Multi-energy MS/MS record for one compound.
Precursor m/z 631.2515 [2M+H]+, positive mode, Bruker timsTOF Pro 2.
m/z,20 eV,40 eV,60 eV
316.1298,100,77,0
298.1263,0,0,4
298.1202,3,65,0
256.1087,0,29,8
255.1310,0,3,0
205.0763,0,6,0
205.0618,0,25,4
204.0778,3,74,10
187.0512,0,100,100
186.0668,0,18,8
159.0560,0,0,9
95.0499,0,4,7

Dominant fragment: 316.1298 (C16H18N3O4+) at low energy, 187.0512 (C10H7N2O2+) at high energy.
Molecular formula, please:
C16H17N3O4
Resolved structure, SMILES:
O=C(O)CC1(NC(=O)c2cccc(-n3cc[nH]c3=O)c2)CCC1
